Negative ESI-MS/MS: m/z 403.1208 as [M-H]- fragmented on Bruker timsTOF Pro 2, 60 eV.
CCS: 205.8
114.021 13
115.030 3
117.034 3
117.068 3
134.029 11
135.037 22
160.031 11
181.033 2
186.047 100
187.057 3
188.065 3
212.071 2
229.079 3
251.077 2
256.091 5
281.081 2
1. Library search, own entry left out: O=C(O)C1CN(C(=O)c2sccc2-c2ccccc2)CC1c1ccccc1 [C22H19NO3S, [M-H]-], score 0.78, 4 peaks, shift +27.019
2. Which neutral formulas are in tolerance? C22H17FN4O3 (-1.0 ppm), C12H24ClF2N6O3P (-5.8 ppm), C11H23Cl2FN8O3 (+6.6 ppm); 176 CHNOPSFCl formulas within 10 ppm
3. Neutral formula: C22H17FN4O3
4. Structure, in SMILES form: O=C(O)C1CCC(c2nc3cc(F)ccc3c3nc(=O)c(-c4ccccc4)nn23)C1
